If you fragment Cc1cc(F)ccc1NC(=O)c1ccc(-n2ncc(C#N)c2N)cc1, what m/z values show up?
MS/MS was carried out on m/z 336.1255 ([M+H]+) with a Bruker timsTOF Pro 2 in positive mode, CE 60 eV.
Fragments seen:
118.0533,0.253
124.0563,0.555 "C7H7FN+"
129.0458,0.489
131.0611,0.169
141.0455,0.171
156.0569,1.000
183.0676,0.213
184.0742,0.165
